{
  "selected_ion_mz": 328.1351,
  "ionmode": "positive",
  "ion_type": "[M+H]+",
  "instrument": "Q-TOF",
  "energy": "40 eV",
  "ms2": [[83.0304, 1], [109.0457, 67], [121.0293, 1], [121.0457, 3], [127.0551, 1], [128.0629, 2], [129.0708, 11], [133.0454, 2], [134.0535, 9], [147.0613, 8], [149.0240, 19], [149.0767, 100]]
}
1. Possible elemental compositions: C12H24ClFN3O2P (-0.1 ppm), C19H18FNO3 (+2.3 ppm), C16H23Cl2N3 (+2.8 ppm), C13H23ClFNO5 (+9.0 ppm); 47 CHNOPSFCl formulas within 10 ppm
2. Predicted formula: C19H18FNO3
3. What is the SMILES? CN(C(=O)c1cccc2c1OCO2)C(c1ccc(F)cc1)C1CC1
